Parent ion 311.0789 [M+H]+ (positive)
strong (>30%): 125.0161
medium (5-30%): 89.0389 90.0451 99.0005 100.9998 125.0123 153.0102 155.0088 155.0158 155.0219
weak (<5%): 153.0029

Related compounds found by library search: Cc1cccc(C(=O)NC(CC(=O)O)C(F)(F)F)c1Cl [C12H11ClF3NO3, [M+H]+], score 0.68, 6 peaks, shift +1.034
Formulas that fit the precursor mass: C16H6N8 (+0.3 ppm), C14H15ClN2O4 (-1.3 ppm), C12H11F5N2O2 (-7.9 ppm), C7H15Cl2F3N6 (+9.3 ppm); 67 CHNOPSFCl formulas within 10 ppm
Elemental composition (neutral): C14H15ClN2O4
Which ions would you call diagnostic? 125.0161 = chlorobenzyl
Double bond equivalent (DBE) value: 8
Structure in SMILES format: Cc1cccc(C(=O)N2CCN(C(=O)C(=O)O)CC2)c1Cl
What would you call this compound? 2-[4-(2-chloro-3-methylbenzoyl)piperazin-1-yl]-2-oxoacetic acid
Which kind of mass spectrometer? Bruker timsTOF Pro 2
CE: 60 eV
Collision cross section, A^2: 168.8
